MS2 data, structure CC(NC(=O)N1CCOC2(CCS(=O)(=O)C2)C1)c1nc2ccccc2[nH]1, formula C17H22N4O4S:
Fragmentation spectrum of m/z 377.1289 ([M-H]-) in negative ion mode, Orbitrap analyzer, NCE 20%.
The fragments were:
[186.0676, 100] (C10H8N3O-)|[143.0616, 29] (C9H7N2-)|[377.1306, 18] (C17H21N4O4S-)|[160.0883, 13] (C9H10N3-)|[247.1207, 13] (C12H15N4O2-)|[313.1682, 6] (C17H21N4O2-)|[190.0549, 4] (C7H12NO3S-)
